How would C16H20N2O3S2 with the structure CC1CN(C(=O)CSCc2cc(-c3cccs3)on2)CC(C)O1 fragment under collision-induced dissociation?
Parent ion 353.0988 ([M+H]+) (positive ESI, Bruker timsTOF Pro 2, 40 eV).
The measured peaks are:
97.011 97
98.097 24 C6H12N+
110.991 20 C5H3OS+
114.092 16 C6H12NO+
116.108 27 C6H14NO+
121.011 16
128.108 36 C7H14NO+
136.022 100 C7H6NS+
154.999 57
164.017 17 C8H6NOS+
191.994 37 C9H6NS2+
210.005 85 C9H8NOS2+
Ion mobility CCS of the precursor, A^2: 184.6
